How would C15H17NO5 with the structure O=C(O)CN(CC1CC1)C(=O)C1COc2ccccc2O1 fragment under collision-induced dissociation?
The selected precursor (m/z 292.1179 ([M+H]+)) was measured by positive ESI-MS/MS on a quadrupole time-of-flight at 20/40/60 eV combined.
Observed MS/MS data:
77.039 / 8.6
91.055 / 5.1
107.050 / 20.0
130.087 / 21.9
135.045 / 100.0
147.045 / 10.7
149.061 / 8.5
161.097 / 10.1
164.071 / 10.2
184.098 / 40.6
189.092 / 22.7
192.066 / 28.4
220.061 / 7.1
238.072 / 8.1
250.071 / 46.5
292.118 / 26.1
